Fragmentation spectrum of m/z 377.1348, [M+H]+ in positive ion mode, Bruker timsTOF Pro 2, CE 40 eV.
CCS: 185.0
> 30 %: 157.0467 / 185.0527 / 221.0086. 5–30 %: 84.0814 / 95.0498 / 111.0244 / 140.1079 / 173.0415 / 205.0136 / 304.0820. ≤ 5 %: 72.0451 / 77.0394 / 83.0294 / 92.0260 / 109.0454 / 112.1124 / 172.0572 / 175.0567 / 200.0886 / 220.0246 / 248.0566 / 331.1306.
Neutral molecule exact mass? 376.1268. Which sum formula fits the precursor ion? C16H23F2N2O4S+. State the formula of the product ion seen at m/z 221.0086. C8H7F2O3S+. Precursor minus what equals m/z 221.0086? C8H16N2O. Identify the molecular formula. C16H22F2N2O4S. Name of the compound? 1-[4-(2,2-difluoroethoxy)benzenesulfonamido]-N-ethylcyclopentane-1-carboxamide. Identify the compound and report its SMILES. CCNC(=O)C1(NS(=O)(=O)c2ccc(OCC(F)F)cc2)CCCC1.
